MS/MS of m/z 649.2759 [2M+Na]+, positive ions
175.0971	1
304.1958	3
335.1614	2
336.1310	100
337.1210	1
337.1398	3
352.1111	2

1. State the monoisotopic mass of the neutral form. 313.1426
2. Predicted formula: C17H19N3O3
3. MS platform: Bruker timsTOF Pro 2
4. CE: stepped 20/40/60 eV
5. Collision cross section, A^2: 247.2
